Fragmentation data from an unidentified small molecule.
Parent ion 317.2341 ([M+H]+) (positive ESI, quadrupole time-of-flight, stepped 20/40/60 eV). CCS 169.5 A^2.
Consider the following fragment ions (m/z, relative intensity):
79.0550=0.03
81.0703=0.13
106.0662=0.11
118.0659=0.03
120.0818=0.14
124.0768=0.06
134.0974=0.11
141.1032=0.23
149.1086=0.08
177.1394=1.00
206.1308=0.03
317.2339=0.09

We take [M+H]+, so the intact neutral weighs 317.2341 - 1.0073 = 316.2268 Da.
My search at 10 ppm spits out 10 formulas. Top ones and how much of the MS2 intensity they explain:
C18H28N4O +1.6 ppm, 100%
C8H26F2N10O +2.9 ppm, 61%
C11H25FN10 +6.5 ppm, 82%
The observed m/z 141.1032 matches C7H13N2O+, which is contained in C18H28N4O and absent from C11H25FN10.
The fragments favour C18H28N4O (+1.6 ppm; RDBE 7).
Can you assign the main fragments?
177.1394 C11H17N2+, loss of C7H12N2O
141.1032 C7H13N2O+, loss of C11H16N2
120.0818 C8H10N+, loss of C10H19N3O
106.0662 C7H8N+, loss of C11H21N3O
81.0703 C6H9+, loss of C12H20N4O
Annotation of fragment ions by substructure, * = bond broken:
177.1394 *N1CCCN(c2ccccc2)CC1
141.1032 *C(=O)NC1CCC(CN)C1
81.0703 *CC1CCC(*)C1
The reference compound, NCC1CCC(NC(=O)N2CCCN(c3ccccc3)CC2)C1, has the formula C18H28N4O.
